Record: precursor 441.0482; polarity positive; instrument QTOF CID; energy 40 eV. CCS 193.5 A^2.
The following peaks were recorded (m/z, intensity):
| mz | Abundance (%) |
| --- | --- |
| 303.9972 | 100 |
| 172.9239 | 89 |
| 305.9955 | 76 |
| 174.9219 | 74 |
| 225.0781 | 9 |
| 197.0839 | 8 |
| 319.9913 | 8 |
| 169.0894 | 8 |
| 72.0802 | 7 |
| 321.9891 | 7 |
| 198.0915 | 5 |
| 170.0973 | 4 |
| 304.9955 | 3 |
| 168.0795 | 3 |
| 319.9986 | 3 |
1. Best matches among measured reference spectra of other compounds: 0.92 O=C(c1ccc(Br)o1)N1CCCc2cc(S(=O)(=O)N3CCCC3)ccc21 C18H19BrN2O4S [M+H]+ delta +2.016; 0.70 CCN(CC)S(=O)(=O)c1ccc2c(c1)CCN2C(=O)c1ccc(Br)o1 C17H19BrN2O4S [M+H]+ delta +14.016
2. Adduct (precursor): [M+H]+
3. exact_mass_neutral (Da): 440.0405
4. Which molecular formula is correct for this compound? C18H21BrN2O4S
5. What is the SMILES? CCN(CC)S(=O)(=O)c1ccc2c(c1)CCCN2C(=O)c1ccc(Br)o1
